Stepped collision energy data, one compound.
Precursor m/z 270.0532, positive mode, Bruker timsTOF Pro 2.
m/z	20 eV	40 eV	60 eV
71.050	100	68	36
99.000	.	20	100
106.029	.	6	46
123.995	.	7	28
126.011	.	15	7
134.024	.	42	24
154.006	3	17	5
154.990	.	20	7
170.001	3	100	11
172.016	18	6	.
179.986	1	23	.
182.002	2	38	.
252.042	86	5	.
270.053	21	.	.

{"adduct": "[M+H]+", "fragments": "252.042 C12H11ClNO3+, 182.002 C8H5ClNO2+, 179.986 C8H3ClNO2+, 172.016 C7H7ClNO2+, 170.001 C7H5ClNO2+, 154.990 C7H4ClO2+, 154.006 C7H5ClNO+, 134.024 C7H4NO2+", "formula": "C12H12ClNO4", "name": "2-chloro-5-[(2S)-oxolane-2-amido]benzoic acid", "smiles": "O=C(O)c1cc(NC(=O)C2CCCO2)ccc1Cl"}
